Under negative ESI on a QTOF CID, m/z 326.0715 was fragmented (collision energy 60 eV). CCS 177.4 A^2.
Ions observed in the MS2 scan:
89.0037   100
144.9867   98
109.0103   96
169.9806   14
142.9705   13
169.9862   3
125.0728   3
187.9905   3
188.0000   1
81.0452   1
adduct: [M-H]-
precursor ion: C14H14ClFN3O3-
formula: C14H15ClFN3O3
rdbe: 8
smiles: CC(C)c1noc(CCNC(=O)c2cc(F)cc(Cl)c2O)n1
